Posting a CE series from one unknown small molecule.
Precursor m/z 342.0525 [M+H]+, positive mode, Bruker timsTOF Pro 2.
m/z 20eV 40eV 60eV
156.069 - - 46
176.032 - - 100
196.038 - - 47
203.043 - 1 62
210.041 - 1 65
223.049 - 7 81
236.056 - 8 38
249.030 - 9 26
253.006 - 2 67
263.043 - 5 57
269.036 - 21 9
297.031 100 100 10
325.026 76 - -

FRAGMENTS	325.026 C14H8F3N2O2S+; 297.031 C13H8F3N2OS+; 269.036 C12H8F3N2S+; 253.006 C13H5N2O2S+; 223.049 C11H6F3N2+; 196.038 C10H5F3N+
FORMULA	C14H10F3N3O2S
SMILES	Cc1ccc(-c2cc(C(F)(F)F)c(C#N)c(SCC(N)=O)n2)o1
NAME	2-{[3-cyano-6-(5-methylfuran-2-yl)-4-(trifluoromethyl)pyridin-2-yl]sulfanyl}acetamide
